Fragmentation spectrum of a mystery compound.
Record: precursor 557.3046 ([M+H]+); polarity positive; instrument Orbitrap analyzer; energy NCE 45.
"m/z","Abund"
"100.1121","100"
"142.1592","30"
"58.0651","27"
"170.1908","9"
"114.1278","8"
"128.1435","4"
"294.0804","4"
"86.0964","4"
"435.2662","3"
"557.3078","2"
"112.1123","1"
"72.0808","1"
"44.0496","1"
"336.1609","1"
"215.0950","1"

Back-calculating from [M+H]+, 557.3046 - 1.0073 yields a neutral mass of 556.2973 Da.
Taking C31H44N2O5S from the 140 candidates at 5 ppm (+0.4 ppm error, RDBE 11).
Explained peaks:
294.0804 C14H16NO4S+, loss of C17H29NO
170.1908 C11H24N+, loss of C20H21NO5S
142.1592 C9H20N+, loss of C22H25NO5S
128.1435 C8H18N+, loss of C23H27NO5S
114.1278 C7H16N+, loss of C24H29NO5S
100.1121 C6H14N+, loss of C25H31NO5S
86.0964 C5H12N+, loss of C26H33NO5S
Solution: Dronedarone (C31H44N2O5S), SMILES CCCCc1oc2ccc(NS(C)(=O)=O)cc2c1C(=O)c1ccc(OCCCN(CCCC)CCCC)cc1.
Chemical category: Organooxygen compounds / Carbonyl compounds
